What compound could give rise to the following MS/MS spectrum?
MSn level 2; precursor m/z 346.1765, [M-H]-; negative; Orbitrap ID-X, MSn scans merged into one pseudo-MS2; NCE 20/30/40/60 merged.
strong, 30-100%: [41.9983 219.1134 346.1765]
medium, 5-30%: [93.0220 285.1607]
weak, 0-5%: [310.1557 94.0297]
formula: C18H25N3O4
smiles: NC(=O)C1(O)CCN(C(=O)c2ccnc(OC3CCCCC3)c2)CC1
